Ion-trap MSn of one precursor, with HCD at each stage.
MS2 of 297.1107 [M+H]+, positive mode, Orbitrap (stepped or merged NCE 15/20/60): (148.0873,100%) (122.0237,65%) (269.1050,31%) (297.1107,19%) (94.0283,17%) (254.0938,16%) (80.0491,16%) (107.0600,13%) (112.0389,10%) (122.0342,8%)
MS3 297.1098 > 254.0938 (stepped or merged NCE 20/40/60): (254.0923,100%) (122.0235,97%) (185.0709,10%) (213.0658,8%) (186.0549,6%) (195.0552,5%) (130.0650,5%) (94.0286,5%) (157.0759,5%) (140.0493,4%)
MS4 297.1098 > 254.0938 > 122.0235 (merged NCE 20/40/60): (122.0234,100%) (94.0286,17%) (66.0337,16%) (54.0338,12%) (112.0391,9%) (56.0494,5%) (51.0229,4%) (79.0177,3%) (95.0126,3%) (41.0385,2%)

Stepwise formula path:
C14H13N6O2+ -(HN3)-> C14H12N3O2+ -(C8H8N2)-> C6H4NO2+
Formula	C14H12N6O2
Smiles	Cc1nnnn1-c1cccc(NC(=O)c2ccc(=O)[nH]c2)c1
